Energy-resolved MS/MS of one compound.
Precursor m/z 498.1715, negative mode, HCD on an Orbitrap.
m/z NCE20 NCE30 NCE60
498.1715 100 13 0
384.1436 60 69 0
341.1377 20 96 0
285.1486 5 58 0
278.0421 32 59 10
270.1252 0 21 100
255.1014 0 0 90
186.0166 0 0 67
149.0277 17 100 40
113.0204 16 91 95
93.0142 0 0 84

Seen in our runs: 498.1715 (C27H26F2NO6-) tops the low-energy scan, 270.1252 (C17H18O3-) tops the high-energy scan.
ADDUCT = [M-H]-
FRAGMENTS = 384.1436 C21H22NO6-; 285.1486 C18H21O3-; 270.1252 C17H18O3-; 255.1014 C16H15O3-; 149.0277 C8H4FNO-; 113.0204 C6H3F2-; 93.0142 C6H2F-
FORMULA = C27H27F2NO6
CLASS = Carboxylic acids and derivatives / Amino acids, peptides, and analogues
SMILES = CCOCc1cc(OC)c(-c2ccc(CC(NC(=O)c3c(F)cccc3F)C(=O)O)cc2)c(OC)c1
NAME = Firategrast
